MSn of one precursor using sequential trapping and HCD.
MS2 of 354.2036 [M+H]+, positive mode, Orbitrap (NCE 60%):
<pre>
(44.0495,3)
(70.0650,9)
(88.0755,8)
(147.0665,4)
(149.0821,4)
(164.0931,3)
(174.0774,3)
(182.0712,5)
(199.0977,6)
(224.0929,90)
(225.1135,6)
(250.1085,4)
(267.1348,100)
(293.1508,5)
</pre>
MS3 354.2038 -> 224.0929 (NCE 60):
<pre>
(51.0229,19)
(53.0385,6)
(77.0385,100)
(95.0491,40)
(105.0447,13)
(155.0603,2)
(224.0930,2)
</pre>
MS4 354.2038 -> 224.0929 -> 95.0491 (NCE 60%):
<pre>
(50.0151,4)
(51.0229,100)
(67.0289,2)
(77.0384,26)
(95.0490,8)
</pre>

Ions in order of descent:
C18H24N7O+ -(C6H14N2O)-> C12H10N5+
1. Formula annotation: C18H23N7O
2. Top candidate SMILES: Cn1ncc2c(Nc3ccccc3)nc(N3CCN(CCO)CC3)nc21
